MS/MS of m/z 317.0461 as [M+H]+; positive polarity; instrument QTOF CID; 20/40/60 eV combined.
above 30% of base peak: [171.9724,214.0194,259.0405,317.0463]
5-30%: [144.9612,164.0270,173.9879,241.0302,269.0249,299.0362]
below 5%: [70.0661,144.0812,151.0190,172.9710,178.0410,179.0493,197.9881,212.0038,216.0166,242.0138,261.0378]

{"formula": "C13H14Cl2N2O3", "smiles": "O=C(CO)NC1CCCN(c2ccc(Cl)cc2Cl)C1=O"}
